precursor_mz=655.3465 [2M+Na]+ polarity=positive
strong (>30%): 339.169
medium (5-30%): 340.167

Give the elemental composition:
C18H24N2O3
Major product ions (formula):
339.169 C18H24N2NaO3+
Double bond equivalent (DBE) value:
8
Instrument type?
Bruker timsTOF Pro 2
Which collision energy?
20 eV
Collision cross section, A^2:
253.9
